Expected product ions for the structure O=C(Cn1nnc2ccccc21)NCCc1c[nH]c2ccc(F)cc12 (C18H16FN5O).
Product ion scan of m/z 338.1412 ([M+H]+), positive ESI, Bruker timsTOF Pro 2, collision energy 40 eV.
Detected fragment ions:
strong (>30%): 161.0642 [C10H8FN+] 162.0719 [C10H9FN+]
medium (5-30%): 115.0548 [C9H7+] 132.0451 135.0578 147.0610 [C10H8F+] 148.0563 [C9H7FN+] 149.0656 [C9H8FN+] 164.0875 [C10H11FN+] 174.0722 176.0758 [C10H9FN2+] 250.0902
weak (<5%): 104.0498 142.0660 160.0562 [C10H7FN+] 191.0984 [C11H12FN2+] 236.0841 237.0848 245.1083 265.1139
Ion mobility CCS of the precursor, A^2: 172.3
